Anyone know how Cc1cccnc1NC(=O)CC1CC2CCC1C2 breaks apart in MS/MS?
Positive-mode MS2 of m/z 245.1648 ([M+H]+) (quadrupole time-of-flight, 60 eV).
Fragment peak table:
idx	m/z	intensity %	annotation
1	65.039	14	C5H5+
2	67.055	21	C5H7+
3	79.055	4	C6H7+
4	81.070	3	C6H9+
5	92.050	100	C6H6N+
6	95.086	17	C7H11+
7	109.077	44	C6H9N2+
Ion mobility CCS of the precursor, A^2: 160.8
